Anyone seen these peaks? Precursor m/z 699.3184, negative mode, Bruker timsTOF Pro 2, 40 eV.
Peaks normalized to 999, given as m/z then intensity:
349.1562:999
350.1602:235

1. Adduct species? [2M-H]-
2. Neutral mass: 350.1630
3. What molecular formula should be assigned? C21H22N2O3
